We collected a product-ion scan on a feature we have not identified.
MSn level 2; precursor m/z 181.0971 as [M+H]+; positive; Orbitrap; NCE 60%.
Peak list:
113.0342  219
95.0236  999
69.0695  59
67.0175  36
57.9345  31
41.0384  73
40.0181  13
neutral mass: 180.0899
precursor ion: C9H13N2O2+
fragments: 113.0342 C4H5N2O2+; 95.0236 C4H3N2O+; 69.0695 C5H9+; 41.0384 C3H5+
formula: C9H12N2O2
rdbe: 5
groups: carboxylic acid; pyrazole
smiles: O=C(O)c1ccnn1C1CCCC1
name: 1-cyclopentyl-1H-pyrazole-5-carboxylic acid
